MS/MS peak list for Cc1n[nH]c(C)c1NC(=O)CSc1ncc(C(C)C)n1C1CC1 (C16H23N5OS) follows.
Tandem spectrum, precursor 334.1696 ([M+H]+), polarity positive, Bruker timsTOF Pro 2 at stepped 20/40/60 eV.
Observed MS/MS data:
83.991	4%,
92.051	6% [C6H6N+],
139.033	5% [C6H7N2S+],
153.049	15% [C7H9N2S+],
161.108	7%,
167.064	5% [C8H11N2S+],
181.080	14% [C9H13N2S+],
183.096	5% [C9H15N2S+],
195.096	9% [C10H15N2S+],
223.091	74% [C11H15N2OS+],
316.160	8% [C16H22N5S+],
334.171	100% [C16H24N5OS+]
CCS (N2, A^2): 184.6
